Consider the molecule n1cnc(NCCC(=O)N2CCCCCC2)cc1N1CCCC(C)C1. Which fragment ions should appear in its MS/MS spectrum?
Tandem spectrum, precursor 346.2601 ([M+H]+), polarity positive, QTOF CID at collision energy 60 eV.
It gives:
83.0862:30 95.0611:43 98.0973:58 100.1129:111 123.0676:48 135.0676:27 149.1082:101 154.1236:244 193.1456:528 205.1455:999
